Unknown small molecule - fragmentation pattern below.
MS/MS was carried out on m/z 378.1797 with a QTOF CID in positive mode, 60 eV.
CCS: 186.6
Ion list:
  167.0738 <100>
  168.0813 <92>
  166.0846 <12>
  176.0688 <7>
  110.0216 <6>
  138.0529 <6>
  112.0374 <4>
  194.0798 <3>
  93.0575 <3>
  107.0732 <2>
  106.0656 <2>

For [M+H]+ the neutral molecule weighs 378.1797 - 1.0073 = 377.1724.
70 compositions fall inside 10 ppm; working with C20H22F3N3O (+2.5 ppm; RDBE 10).
Diagnostic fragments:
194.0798 C8H11F3NO+, loss of C12H12N2
176.0688 C8H9F3N+, loss of C12H14N2O
168.0813 C12H10N+, loss of C8H13F3N2O
166.0846 C7H11F3N+, loss of C13H12N2O
138.0529 C5H7F3N+, loss of C15H16N2O
112.0374 C3H5F3N+, loss of C17H18N2O
110.0216 C3H3F3N+, loss of C17H20N2O
Candidate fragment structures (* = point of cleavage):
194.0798 *C(=O)C1CCN(CC(F)(F)F)CC1
168.0813 *C(c1ccccc1)c1ccccn1
166.0846 *C1CCN(CC(F)(F)F)CC1
Top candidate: N-[phenyl(pyridin-2-yl)methyl]-1-(2,2,2-trifluoroethyl)piperidine-4-carboxamide, C20H22F3N3O, SMILES O=C(NC(c1ccccc1)c1ccccn1)C1CCN(CC(F)(F)F)CC1
